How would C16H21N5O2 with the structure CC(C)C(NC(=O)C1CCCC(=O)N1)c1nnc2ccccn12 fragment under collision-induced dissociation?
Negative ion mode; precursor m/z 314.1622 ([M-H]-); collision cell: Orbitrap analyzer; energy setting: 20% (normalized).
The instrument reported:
strong (>30%): 314.163
medium (5-30%): 195.114 217.110 296.152
weak (<5%): 118.042 215.094
